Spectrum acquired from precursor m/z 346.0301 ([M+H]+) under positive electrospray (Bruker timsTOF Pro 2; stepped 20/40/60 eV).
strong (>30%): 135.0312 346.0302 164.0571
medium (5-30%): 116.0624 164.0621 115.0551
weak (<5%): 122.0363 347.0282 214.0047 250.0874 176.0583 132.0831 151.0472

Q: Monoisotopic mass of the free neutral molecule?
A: 345.0225
Q: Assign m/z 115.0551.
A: C9H7+
Q: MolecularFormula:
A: C14H12BrN5O
Q: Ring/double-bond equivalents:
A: 11
Q: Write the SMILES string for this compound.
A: O=c1nc(N2CCc3c(Br)cccc3C2)[nH]c2[nH]ncc12
